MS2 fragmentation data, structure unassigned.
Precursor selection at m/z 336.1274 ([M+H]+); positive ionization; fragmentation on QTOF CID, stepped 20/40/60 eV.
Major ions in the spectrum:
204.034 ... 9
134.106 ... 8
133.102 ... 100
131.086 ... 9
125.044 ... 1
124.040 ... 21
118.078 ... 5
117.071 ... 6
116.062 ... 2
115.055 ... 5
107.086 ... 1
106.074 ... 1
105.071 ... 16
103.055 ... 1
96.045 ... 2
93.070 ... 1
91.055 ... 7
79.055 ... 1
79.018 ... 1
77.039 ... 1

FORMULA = C17H21NO4S
SMILES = Cc1cc(C)cc(C(C)NC(=O)c2ccc(CS(C)(=O)=O)o2)c1
